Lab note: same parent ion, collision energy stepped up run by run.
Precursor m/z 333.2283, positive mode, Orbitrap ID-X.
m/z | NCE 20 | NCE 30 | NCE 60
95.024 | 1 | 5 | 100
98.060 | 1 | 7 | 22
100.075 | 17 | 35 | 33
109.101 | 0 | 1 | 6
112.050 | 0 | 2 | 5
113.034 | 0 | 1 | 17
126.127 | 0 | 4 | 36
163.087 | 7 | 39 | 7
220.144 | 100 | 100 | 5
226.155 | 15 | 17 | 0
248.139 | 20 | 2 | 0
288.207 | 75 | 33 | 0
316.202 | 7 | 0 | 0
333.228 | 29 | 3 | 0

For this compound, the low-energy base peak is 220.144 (C12H18N3O+) and the high-energy base peak is 95.024 (C4H3N2O+).
1. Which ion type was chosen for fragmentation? [M+H]+
2. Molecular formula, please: C18H28N4O2
3. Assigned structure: CC1(C)CCC(NC(=O)c2ccnn2C2CCCC2)(C(N)=O)CC1
